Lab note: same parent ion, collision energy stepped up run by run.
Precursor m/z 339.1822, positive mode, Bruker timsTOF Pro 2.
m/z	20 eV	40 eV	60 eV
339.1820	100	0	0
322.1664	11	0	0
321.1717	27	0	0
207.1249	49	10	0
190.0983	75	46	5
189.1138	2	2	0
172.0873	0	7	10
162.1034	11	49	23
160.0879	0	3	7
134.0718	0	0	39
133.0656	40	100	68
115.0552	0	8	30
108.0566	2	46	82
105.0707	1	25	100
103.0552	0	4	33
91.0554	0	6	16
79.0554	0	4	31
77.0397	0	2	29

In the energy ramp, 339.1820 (C19H23N4O2+) starts as the base peak and 105.0707 (C8H9+) ends as it.
adduct: [M+H]+
fragments: 321.1717 C19H21N4O+, 207.1249 C10H15N4O+, 190.0983 C10H12N3O+, 162.1034 C9H12N3+, 134.0718 C7H8N3+, 133.0656 C9H9O+, 115.0552 C9H7+, 108.0566 C5H6N3+
formula: C19H22N4O2
smiles: O=C(NC1c2ccccc2CC1O)C1CCN(c2cnccn2)CC1
name: N-(2-hydroxy-2,3-dihydro-1H-inden-1-yl)-1-(pyrazin-2-yl)piperidine-4-carboxamide
